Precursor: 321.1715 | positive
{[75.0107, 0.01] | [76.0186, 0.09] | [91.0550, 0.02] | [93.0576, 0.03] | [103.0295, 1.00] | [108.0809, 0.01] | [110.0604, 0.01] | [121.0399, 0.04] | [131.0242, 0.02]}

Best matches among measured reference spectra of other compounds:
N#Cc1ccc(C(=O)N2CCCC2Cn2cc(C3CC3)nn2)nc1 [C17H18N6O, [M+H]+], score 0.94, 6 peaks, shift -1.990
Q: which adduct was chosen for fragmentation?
[M+H]+
Candidate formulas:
C13H25ClF4N2 (0.0 ppm), C19H20N4O (+1.6 ppm), C12H25N4O4P (+9.0 ppm); 31 CHNOPSFCl formulas within 10 ppm
Determine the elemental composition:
C19H20N4O
Parent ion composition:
C19H21N4O+
For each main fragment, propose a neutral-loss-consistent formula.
121.0399 C6H5N2O+; 103.0295 C6H3N2+; 76.0186 C5H2N+
Which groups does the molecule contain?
amide, aniline nitrogen, nitrile, benzene ring, pyridine, piperidine
Structure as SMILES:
Cc1cccc(NC2CCN(C(=O)c3cc(C#N)ccn3)CC2)c1
Which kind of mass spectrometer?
Bruker timsTOF Pro 2
CE:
60 eV
CCS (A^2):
181.5
